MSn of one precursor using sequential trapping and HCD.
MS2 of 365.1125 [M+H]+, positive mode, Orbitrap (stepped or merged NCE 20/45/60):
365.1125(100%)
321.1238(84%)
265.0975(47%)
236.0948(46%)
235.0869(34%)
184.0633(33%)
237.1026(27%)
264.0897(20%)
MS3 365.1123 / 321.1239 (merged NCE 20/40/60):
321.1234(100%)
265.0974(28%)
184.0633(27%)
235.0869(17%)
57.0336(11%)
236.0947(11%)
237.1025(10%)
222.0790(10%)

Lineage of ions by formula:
C20H17N2O5+, minus CO2 gives C19H17N2O3+
State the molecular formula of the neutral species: C20H16N2O5
Which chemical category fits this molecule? Alkaloids and derivatives / Camptothecins
Suggested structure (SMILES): CCC1(O)C(=O)OCc2c1cc1n(c2=O)Cc2cc3c(O)cccc3nc2-1
What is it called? 10-Hydroxycamptothecin
